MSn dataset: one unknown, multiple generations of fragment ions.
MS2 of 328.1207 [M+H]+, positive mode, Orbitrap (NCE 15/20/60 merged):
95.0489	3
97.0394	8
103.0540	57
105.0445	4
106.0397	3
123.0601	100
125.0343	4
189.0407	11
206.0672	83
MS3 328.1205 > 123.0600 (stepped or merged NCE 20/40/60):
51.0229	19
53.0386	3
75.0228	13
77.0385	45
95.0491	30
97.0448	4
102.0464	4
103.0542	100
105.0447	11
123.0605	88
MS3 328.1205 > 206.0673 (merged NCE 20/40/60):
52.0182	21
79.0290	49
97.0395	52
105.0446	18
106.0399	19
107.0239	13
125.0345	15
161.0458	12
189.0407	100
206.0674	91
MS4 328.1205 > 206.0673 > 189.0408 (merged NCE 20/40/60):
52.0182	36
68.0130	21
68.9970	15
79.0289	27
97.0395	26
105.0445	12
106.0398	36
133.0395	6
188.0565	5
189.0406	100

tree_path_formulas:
C16H15FN5O2+ -(C8H7N5O2)-> C8H8F+
C16H15FN5O2+ -(C8H7F)-> C8H8N5O2+ -(H3N)-> C8H5N4O2+
Question: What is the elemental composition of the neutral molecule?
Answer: C16H14FN5O2
Question: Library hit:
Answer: N-[1-(4-FLUOROPHENYL)ETHYL]-2-[5-(PYRAZIN-2-YL)-1,3,4-OXADIAZOL-2-YL]ACETAMIDE
Question: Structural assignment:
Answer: CC(NC(=O)Cc1nnc(-c2cnccn2)o1)c1ccc(F)cc1
